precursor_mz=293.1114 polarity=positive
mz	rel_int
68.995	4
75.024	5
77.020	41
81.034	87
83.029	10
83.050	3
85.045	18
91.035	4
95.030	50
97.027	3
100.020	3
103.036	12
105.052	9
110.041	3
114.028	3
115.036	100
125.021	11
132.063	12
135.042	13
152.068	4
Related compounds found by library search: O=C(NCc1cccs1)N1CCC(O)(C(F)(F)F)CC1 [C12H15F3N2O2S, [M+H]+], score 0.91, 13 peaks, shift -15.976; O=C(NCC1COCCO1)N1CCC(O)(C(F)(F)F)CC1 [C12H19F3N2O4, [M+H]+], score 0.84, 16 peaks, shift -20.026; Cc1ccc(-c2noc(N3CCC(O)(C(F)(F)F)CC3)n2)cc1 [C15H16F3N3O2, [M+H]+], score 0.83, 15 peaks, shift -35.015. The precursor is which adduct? [M+H]+. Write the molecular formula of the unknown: C12H15F3N2O3. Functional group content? alcohol; urea; piperidine; furan; trifluoromethyl. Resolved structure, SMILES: FC(F)(F)C1(O)CCN(C(=O)NCc2ccco2)CC1. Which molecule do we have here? N-[(furan-2-yl)methyl]-4-hydroxy-4-(trifluoromethyl)piperidine-1-carboxamide. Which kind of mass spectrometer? Bruker timsTOF Pro 2. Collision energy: 60 eV. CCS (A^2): 161.0.
